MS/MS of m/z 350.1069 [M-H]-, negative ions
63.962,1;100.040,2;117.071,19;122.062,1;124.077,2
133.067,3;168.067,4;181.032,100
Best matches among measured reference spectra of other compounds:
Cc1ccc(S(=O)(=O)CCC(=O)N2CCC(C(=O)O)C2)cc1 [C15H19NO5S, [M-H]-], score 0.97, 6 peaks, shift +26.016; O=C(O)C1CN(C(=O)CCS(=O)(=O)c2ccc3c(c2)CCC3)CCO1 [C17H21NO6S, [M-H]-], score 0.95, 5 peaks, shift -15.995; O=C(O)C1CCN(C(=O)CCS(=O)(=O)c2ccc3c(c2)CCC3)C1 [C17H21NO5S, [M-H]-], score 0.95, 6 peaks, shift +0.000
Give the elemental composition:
C17H21NO5S
Q: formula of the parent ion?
C17H20NO5S-
Peak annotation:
181.032 C9H9O2S-; 168.067 C8H10NO3-; 117.071 C9H9-
RDBE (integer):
8
Functional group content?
carboxylic acid, amide, sulfone, benzene ring, pyrrolidine
Output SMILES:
O=C(O)C1CCCN1C(=O)CCS(=O)(=O)c1ccc2c(c1)CCC2
MS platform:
Bruker timsTOF Pro 2
CE:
40 eV
CCS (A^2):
176.2
